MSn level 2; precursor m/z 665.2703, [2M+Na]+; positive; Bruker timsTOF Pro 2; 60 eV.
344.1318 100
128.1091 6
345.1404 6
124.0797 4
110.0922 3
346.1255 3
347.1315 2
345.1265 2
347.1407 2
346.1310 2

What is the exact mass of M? 321.1399
Which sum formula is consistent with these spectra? C17H23NO3S
Assign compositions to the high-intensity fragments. 128.1091 C7H14NO+
Connectivity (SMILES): C1COCc2cc(C(=O)N(C)C3C4CCOC4C3(C)C)sc21
Compound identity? N-{7,7-dimethyl-2-oxabicyclo[3.2.0]heptan-6-yl}-N-methyl-4H,6H,7H-thieno[3,2-c]pyran-2-carboxamide
